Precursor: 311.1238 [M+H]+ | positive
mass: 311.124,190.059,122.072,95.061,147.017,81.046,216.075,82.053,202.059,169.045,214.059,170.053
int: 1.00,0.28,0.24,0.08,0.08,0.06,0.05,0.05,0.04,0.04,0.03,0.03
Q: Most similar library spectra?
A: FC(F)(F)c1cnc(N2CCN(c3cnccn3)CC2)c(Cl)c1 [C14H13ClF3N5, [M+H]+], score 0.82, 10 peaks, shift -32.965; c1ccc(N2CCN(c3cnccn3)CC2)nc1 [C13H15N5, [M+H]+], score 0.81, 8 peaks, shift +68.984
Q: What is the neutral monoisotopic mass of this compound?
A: 310.1154
Q: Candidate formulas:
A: C17H23ClOS (+2.3 ppm), C9H19ClN6O4 (+2.9 ppm), C13H13F3N6 (+3.7 ppm); 45 CHNOPSFCl formulas within 10 ppm
Q: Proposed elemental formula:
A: C13H13F3N6
Q: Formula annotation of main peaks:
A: 216.075 C9H9F3N3+; 190.059 C7H7F3N3+; 147.017 C5H2F3N2+; 122.072 C6H8N3+; 81.046 C4H5N2+
Q: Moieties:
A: piperazine; pyrimidine; trifluoromethyl
Q: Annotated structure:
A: FC(F)(F)c1ccnc(N2CCN(c3cnccn3)CC2)n1
Q: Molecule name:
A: 2-[4-(pyrazin-2-yl)piperazin-1-yl]-4-(trifluoromethyl)pyrimidine
Q: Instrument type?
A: Bruker timsTOF Pro 2
Q: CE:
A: stepped 20/40/60 eV
Q: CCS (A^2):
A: 173.5
